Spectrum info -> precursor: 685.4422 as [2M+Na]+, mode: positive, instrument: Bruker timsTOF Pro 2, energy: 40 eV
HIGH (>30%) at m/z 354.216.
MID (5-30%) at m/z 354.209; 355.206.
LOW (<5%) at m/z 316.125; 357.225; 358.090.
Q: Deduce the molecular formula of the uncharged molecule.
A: C19H29N3O2
